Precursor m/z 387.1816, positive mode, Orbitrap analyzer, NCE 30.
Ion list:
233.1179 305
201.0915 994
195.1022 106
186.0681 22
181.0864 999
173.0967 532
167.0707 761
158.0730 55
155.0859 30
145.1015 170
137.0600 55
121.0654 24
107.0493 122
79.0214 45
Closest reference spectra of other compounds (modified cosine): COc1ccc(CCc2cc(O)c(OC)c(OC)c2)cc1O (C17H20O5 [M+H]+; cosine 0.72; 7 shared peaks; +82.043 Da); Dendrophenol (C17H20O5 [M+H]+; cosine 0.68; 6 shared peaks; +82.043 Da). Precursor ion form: [M+H-H2O]+. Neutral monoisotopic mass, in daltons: 404.1835. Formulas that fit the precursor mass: C18H27F3N4OS (-2.2 ppm), C19H33Cl2F3O (-2.9 ppm), C22H28O7 (+3.4 ppm), C17H35Cl2FN2OS (+4.4 ppm), C19H32O7S (-4.9 ppm); 58 CHNOPSFCl formulas within 5 ppm. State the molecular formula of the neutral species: C22H28O7. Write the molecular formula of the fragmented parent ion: C22H27O6+. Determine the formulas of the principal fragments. 233.1179 C14H17O3+; 201.0915 C13H13O2+; 181.0864 C10H13O3+; 173.0967 C12H13O+; 167.0707 C9H11O3+. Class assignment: Furanoid lignans / Tetrahydrofuran lignans. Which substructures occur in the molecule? phenol; methoxy; benzene ring. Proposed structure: c1(O)c(OC)cc(C2OC(c3cc(OC)c(O)c(OC)c3)C(C)C2C)cc1OC. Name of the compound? Fragransin B2. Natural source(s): Licaria aurea.
